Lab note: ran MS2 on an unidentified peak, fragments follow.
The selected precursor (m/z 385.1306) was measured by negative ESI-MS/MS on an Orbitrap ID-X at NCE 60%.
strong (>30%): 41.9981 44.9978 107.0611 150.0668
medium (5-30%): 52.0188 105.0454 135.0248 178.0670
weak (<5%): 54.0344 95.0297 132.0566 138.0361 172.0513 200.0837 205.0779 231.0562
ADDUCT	[M+HCOO]-
FORMULA	C18H17FN4O2
SMILES	O=C(NCCc1coc(-c2ccc(F)cc2)n1)c1n[nH]c2c1CCC2
